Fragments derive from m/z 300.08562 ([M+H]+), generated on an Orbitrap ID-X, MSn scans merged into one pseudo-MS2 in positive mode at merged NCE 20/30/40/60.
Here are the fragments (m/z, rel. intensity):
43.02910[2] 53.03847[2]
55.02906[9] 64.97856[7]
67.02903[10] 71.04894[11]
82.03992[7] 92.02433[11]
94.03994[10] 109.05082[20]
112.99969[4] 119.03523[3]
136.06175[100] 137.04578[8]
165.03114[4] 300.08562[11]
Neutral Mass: 299.0783
Formula: C10H14N5O4P
Class: Purines and purine derivatives
Smiles: Nc1ncc2ncn(CC3(OCP(=O)(O)O)CC3)c2n1
Name: Besifovir
